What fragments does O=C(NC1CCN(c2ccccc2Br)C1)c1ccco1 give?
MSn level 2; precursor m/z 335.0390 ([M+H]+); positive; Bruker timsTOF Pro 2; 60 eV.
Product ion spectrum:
moderate: m/z 105.0577 [C7H7N+] 77.0388 [C6H5+]
intense: m/z 95.0132 [C5H3O2+] 154.9497 [C6H4Br+] 130.0654 [C9H8N+] 144.0817 [C10H10N+] 104.0500 [C7H6N+] 117.0575 [C8H7N+] 181.9602 [C7H5BrN+]
